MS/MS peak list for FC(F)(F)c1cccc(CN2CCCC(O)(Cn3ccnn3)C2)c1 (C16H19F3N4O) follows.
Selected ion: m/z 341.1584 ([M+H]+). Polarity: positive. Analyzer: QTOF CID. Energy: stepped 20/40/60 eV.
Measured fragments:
{"mass": [96.0810, 109.0451, 119.0293, 139.0356, 159.0420, 202.0845, 240.0998, 242.1154, 254.1155, 256.1301, 272.1260, 341.1590],
 "I": [28, 171, 27, 24, 1000, 26, 26, 28, 181, 47, 69, 522]}
